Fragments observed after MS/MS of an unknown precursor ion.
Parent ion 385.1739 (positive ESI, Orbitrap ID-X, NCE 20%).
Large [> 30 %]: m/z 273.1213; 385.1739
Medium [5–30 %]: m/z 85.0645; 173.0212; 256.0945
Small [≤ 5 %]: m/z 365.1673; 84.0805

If [M+H]+ is correct, the neutral compound is 385.1739 - 1.0073 = 384.1666 Da.
5 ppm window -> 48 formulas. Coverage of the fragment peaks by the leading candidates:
C14H29FN4O3S2 +0.3 ppm, 100%
C19H23F3N2O3 +1.4 ppm, 100%
C17H20N8O3 +2.0 ppm, 97%
C13H25FN4O8 +2.6 ppm, 100%
Coverage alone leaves C19H23F3N2O3 and C13H25FN4O8 tied. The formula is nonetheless C19H23F3N2O3 (+1.4 ppm, RDBE 8).
Which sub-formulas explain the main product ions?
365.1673 C19H23F2N2O3+, loss of hydrogen fluoride (FH)
273.1213 C13H16F3N2O+, loss of C6H8O2
256.0945 C13H13F3NO+, loss of C6H11NO2
173.0212 C8H4F3O+, loss of C11H20N2O2
85.0645 C5H9O+, loss of C14H15F3N2O2
84.0805 C5H10N+, loss of C14H14F3NO3; tetrahydropyridinium (piperidine type)
Match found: C19H23F3N2O3 / O=C(NC1CCN(C(=O)c2ccccc2C(F)(F)F)CC1)C1CCOCC1
Similar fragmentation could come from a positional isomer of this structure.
